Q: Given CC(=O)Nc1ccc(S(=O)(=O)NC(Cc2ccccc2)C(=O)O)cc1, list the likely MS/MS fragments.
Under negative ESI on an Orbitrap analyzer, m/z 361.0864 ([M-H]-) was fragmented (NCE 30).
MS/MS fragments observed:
over 30%: m/z 198.0215
5 to 30%: m/z 134.0601; 213.0323
up to 5%: m/z 150.0549
